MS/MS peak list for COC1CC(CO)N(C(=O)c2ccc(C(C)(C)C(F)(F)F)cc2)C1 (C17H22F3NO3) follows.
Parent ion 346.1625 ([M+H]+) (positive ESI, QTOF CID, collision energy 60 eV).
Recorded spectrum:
91.055,31
103.056,10
109.046,62
116.062,3
117.071,9
118.079,16
123.061,15
127.041,91
137.077,4
141.052,4
145.027,45
146.053,22
146.073,7
147.062,65
159.042,22
165.052,3
167.067,17
187.074,29
215.069,100
Ion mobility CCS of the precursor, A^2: 181.0
